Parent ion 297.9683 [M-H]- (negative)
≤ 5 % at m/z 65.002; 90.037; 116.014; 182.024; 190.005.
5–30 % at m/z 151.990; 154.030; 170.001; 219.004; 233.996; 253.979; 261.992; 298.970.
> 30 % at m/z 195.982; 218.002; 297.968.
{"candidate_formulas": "C12H7Cl2NO4 (+1.2 ppm), C8H8ClFNO6P (-2.0 ppm), C7H8F2N3O2PS2 (-2.6 ppm); 50 CHNOPSFCl formulas within 10 ppm", "formula": "C12H7Cl2NO4", "fragments": "253.979 C11H6Cl2NO2-, 233.996 C11H5ClNO3-, 218.002 C11H5ClNO2-, 195.982 C8H3ClNO3-, 151.990 C7H3ClNO-", "name": "3-chloro-5-(5-chlorofuran-2-amido)benzoic acid", "smiles": "O=C(O)c1cc(Cl)cc(NC(=O)c2ccc(Cl)o2)c1", "instrument": "Bruker timsTOF Pro 2", "collision_energy": "20/40/60 eV combined", "ccs": "162.6"}
